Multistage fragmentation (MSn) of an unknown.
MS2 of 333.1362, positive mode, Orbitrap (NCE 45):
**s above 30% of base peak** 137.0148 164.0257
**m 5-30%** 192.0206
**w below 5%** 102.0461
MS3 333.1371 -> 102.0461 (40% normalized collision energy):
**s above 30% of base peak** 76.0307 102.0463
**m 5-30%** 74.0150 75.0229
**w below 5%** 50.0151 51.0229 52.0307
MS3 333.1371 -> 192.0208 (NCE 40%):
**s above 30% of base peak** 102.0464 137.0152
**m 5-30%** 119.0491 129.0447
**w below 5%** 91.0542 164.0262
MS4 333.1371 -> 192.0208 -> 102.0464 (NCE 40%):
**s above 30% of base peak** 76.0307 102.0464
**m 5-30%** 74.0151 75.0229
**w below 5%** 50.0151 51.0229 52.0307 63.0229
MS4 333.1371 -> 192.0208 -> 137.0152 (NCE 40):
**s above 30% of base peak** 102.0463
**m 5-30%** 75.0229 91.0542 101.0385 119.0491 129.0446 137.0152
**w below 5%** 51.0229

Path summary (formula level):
C18H22ClN2O2+ -(C8H15NO)-> C10H7ClNO+ -(C2HNO)-> C8H6Cl+
Adduct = [M+H]+
Formula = C18H21ClN2O2
Smiles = Clc1ccc(-c2nc(CN3CCOC4CCCCC43)co2)cc1
